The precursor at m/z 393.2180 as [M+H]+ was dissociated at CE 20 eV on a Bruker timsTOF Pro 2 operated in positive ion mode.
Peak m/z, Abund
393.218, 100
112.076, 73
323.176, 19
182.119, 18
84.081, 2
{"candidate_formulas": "C16H30ClFN6O2 (+1.1 ppm), C24H28N2O3 (+1.9 ppm), C16H29F5N2O3 (+2.3 ppm), C19H34FO5P (-5.3 ppm); 64 CHNOPSFCl formulas within 10 ppm", "formula": "C24H28N2O3", "name": "N-[3-(2,3-dihydro-1-benzofuran-5-yl)phenyl]-1-(2-methylpropanoyl)piperidine-4-carboxamide", "smiles": "CC(C)C(=O)N1CCC(C(=O)Nc2cccc(-c3ccc4c(c3)CCO4)c2)CC1"}
